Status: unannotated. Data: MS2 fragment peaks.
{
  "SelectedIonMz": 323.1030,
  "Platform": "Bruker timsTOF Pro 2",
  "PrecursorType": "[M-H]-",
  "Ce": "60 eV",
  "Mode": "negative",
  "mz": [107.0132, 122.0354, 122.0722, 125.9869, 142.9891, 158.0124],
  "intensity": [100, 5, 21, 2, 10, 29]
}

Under [M-H]-, neutral M equals 323.1030 + 1.0073 = 324.1103 Da.
formula_candidates=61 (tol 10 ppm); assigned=C13H17ClN6O2; error=+0.4 ppm; rdbe=8
Observed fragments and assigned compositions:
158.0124 C5H5ClN3O-, loss of C8H11N3O
122.0722 C6H8N3-, loss of C7H8ClN3O2
122.0354 C5H4N3O-, loss of C8H12ClN3O
The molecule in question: 5-chloro-2-methoxy-N-{[(2S,3S)-2-(5-methyl-4H-1,2,4-triazol-3-yl)oxolan-3-yl]methyl}pyrimidin-4-amine (C13H17ClN6O2), SMILES COc1ncc(Cl)c(NCC2CCOC2c2nnc(C)[nH]2)n1.
